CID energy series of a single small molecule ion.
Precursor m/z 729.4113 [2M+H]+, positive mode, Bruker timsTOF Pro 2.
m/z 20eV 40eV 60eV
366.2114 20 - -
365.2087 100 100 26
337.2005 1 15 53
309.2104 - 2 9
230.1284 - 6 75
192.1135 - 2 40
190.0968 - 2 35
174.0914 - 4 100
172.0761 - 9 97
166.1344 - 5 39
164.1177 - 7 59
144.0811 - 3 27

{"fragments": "365.2087 C20H25N6O+; 192.1135 C10H14N3O+; 190.0968 C10H12N3O+; 166.1344 C9H16N3+; 164.1177 C9H14N3+", "formula": "C20H24N6O", "smiles": "Cc1cccc(-n2nnc(C(=O)N3CCCC(c4cc(C)n[nH]4)C3)c2C)c1"}
